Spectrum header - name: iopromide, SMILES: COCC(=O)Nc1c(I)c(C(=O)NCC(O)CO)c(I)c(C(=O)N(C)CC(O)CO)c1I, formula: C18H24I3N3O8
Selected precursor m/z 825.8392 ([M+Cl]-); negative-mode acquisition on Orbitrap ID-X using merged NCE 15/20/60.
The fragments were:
126.9043:100 179.0857:12 116.0713:5 178.0780:4 156.1385:2 192.0809:2
